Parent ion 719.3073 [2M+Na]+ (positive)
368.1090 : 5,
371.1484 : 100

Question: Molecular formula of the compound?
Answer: C20H20N4O2
Question: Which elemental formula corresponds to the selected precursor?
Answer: C40H40N8NaO4+
Question: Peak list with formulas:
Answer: 371.1484 C20H20N4NaO2+
Question: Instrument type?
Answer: Bruker timsTOF Pro 2
Question: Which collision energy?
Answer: 40 eV
Question: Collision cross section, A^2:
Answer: 256.1
